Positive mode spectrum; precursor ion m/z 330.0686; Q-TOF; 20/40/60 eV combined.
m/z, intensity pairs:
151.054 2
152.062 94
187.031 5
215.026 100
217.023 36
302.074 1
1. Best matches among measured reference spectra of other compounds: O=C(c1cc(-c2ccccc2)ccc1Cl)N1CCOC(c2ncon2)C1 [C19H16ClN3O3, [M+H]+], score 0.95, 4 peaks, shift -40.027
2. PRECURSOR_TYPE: [M+H-NH3]+
3. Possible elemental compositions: C8H14ClF3N8O2 (-0.5 ppm), C13H17Cl2FN6 (+0.9 ppm), C18H16ClFN2O2 (-1.6 ppm), C8H17ClF2N8OS (-6.9 ppm), C18H19ClN2OS (-8.1 ppm); 102 CHNOPSFCl formulas within 10 ppm
4. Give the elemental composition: C18H16ClFN2O2
5. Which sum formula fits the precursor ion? C18H14ClFNO2+
6. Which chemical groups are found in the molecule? amide; benzene ring; pyrrolidine; aryl chloride
7. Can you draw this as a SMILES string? NC(=O)C1CC(F)CN1C(=O)c1cc(-c2ccccc2)ccc1Cl
